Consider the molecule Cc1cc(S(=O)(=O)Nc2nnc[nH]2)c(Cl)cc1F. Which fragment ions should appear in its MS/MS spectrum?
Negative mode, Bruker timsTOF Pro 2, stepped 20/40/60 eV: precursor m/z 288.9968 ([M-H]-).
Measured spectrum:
m/z 288.997(100), 253.020(58), 206.969(50), 143.007(15), 82.029(6), 83.037(5), 189.059(3).
Collision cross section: 154.1
